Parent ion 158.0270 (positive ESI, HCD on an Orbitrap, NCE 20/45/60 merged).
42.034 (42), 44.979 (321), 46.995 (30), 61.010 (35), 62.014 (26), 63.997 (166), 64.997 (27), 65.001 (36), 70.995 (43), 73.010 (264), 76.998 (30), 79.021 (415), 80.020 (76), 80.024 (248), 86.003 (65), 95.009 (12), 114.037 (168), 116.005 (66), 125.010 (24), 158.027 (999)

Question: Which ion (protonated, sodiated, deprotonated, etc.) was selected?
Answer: [M+H]+
Question: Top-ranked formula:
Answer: C6H7NO2S
Question: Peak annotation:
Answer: 114.037 C5H8NS+
Question: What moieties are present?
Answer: carboxylic acid, thiazole
Question: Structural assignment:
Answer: Cc1nc(C)c(C(=O)O)s1
